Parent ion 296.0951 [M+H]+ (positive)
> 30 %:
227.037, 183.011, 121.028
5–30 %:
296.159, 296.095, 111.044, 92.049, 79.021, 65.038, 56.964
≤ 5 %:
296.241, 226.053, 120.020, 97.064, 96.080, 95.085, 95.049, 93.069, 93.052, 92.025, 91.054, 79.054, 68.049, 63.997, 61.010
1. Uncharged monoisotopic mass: 295.0878
2. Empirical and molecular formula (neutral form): C14H17NO4S
3. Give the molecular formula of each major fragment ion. 227.037 C10H11O4S+, 226.053 C10H12NO3S+, 183.011 C8H7O3S+, 121.028 C7H5O2+, 111.044 C6H7O2+, 92.049 C6H6N+, 92.025 C6H4O+, 65.038 C5H5+
4. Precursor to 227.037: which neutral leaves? C4H7N
5. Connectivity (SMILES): CS(=O)(=O)c1ccc(C(=O)N2CCOCC23CC3)cc1
6. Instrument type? Orbitrap ID-X
7. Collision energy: stepped or merged NCE 20/30/60
